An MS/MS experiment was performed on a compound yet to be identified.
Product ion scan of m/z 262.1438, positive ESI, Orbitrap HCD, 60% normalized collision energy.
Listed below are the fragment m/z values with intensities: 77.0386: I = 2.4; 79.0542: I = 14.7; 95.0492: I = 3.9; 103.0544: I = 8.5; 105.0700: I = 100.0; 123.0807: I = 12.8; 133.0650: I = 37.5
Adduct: [M+H]+
Formula: C15H19NO3
Groups: carboxylic acid; amide; benzene ring; piperidine
Smiles: Cc1cccc(C)c1C(=O)N1CCCC(C(=O)O)C1
